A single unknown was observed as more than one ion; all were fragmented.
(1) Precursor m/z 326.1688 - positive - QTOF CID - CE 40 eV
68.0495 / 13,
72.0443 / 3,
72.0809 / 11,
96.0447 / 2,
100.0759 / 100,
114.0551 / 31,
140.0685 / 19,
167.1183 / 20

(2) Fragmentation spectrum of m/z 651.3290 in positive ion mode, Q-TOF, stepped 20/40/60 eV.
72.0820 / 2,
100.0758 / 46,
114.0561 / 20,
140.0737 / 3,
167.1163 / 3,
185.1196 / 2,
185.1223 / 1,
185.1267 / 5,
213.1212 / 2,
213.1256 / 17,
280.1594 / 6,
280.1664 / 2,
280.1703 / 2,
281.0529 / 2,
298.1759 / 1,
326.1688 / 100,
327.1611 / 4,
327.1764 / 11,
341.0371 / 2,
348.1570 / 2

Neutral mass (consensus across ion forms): 325.1615 from 326.1688 as [M+H]+, 325.1609 from 651.3290 as [2M+H]+
FORMULA: C13H22F3N3O3
FRAGMENTS: from the [2M+H]+ precursor, 326.1688 C13H23F3N3O3+; 185.1267 C7H16F3N2+; 114.0561 C5H8NO2+; 100.0758 C5H10NO+
SMILES: CCN(CCN(C)CC(F)(F)F)C(=O)C1CCC(C(=O)O)N1
NAME: (2S,5R)-5-[ethyl({2-[methyl(2,2,2-trifluoroethyl)amino]ethyl})carbamoyl]pyrrolidine-2-carboxylic acid
